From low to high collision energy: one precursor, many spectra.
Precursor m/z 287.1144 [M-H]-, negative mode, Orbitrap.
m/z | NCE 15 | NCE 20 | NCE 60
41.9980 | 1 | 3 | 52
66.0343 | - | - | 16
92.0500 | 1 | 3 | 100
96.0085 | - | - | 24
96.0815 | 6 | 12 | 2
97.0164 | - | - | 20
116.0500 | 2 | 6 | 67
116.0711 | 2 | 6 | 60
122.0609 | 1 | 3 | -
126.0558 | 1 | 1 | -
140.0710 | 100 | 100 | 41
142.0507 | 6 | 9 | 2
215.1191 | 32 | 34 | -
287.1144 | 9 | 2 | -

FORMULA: C14H16N4O3
SMILES: CC(C)C(NC(=O)c1cn(-c2ccccc2)nn1)C(=O)O
